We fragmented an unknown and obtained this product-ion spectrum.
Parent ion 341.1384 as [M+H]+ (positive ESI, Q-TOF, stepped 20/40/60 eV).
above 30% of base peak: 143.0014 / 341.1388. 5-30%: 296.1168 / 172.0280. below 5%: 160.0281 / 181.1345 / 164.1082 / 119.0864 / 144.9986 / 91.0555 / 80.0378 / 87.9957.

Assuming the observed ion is [M+H]+, M is 341.1384 - 1.0073 = 340.1311 Da.
Elemental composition C15H21ClN4O3 (+2.7 ppm, RDBE 7), picked from 66 formulas within 10 ppm.
With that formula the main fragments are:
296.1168 C14H19ClN3O2+, loss of formamide (or NH3 + CO) (CH3NO)
172.0280 C6H7ClN3O+, loss of C9H15NO2
160.0281 C5H7ClN3O+, loss of C10H15NO2
143.0014 C5H4ClN2O+, loss of C10H18N2O2
Fragment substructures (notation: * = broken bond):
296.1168 *C1CCC(C2CCN(C(=O)c3nn(C)cc3Cl)CC2)O1
160.0281 *N(*)C(=O)c1nn(C)cc1Cl
143.0014 *C(=O)c1nn(C)cc1Cl
The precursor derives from (2R,5S)-5-[1-(4-chloro-1-methyl-1H-pyrazole-3-carbonyl)piperidin-4-yl]oxolane-2-carboxamide (C15H21ClN4O3), SMILES Cn1cc(Cl)c(C(=O)N2CCC(C3CCC(C(N)=O)O3)CC2)n1.
